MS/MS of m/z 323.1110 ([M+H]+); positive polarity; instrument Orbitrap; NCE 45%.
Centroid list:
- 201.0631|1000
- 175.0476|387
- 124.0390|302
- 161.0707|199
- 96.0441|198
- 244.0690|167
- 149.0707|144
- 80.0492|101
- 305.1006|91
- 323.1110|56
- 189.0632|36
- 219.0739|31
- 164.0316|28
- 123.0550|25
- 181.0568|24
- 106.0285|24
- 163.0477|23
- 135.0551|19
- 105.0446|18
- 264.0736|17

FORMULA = C15H13F3N4O
SMILES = O=C(NC1CN(c2cc(C(F)(F)F)ccn2)C1)c1ccccn1
